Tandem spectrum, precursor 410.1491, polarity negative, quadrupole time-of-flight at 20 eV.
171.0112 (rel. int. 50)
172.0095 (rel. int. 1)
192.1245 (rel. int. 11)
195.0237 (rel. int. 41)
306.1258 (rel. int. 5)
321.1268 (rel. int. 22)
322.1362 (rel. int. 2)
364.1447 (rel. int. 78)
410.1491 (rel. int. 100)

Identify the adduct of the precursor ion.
[M+HCOO]-
Monoisotopic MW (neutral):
365.1522
Which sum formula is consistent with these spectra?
C16H23N5O3S
Which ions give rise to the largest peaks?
364.1447 C16H22N5O3S-
Name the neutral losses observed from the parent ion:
CH2O2 (formic acid from the adduct) to 364.1447
Structure, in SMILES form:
C(c1nnnn1-c1ccc(S(C)(=O)=O)cc1)N1CCCC1(CC)CO
Name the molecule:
(2-ethyl-1-{[1-(4-methanesulfonylphenyl)-1H-1,2,3,4-tetrazol-5-yl]methyl}pyrrolidin-2-yl)methanol
